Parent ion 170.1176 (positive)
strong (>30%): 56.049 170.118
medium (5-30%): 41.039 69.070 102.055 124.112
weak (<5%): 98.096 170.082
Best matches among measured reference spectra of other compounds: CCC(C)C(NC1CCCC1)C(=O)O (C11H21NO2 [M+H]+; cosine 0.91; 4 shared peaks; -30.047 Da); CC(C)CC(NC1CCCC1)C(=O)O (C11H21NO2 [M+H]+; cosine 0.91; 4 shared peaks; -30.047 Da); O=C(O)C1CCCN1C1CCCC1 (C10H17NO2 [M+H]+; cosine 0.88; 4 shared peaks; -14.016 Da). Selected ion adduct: [M+H]+. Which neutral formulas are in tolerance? C9H15NO2 (+0.3 ppm). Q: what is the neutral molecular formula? C9H15NO2. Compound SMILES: O=C(O)C1CCN1C1CCCC1. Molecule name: 1-cyclopentylazetidine-2-carboxylic Acid. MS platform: Orbitrap ID-X, MSn scans merged into one pseudo-MS2. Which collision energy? stepped or merged NCE 20/30/40/60.
